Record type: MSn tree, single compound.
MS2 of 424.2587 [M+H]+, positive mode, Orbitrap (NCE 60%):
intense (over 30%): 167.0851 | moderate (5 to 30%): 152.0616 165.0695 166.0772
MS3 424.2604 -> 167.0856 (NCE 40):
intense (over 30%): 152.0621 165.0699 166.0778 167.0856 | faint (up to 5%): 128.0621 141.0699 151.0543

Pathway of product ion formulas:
C25H34N3O3+ -(C12H23N3O3)-> C13H11+
Q: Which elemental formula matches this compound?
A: C25H33N3O3
Q: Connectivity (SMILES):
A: c1cccc(C(c2ccccc2)N2CCN(C(=O)NC(C(=O)OC)C(C)CC)CC2)c1
